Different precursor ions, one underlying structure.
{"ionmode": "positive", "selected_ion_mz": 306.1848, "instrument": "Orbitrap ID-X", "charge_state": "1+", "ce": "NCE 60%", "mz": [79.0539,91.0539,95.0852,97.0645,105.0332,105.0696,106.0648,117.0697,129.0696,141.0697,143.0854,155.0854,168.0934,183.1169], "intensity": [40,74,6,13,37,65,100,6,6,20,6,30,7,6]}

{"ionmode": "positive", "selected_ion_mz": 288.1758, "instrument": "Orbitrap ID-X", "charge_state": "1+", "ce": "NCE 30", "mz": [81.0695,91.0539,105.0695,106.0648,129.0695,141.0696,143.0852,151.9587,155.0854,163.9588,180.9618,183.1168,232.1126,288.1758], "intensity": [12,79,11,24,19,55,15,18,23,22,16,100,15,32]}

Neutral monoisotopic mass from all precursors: 305.1775 from 306.1848 as [M+H]+; 305.1791 from 288.1758 as [M+H-H2O]+.
Formula: C21H23NO
Fragments: from the [M+H]+ precursor, 155.0854 C12H11+; 106.0648 C7H8N+; 105.0696 C8H9+; 91.0539 C7H7+; 79.0539 C6H7+
Smiles: CC12CCCC(=O)C1C(c1ccccc1)NC2c1ccccc1
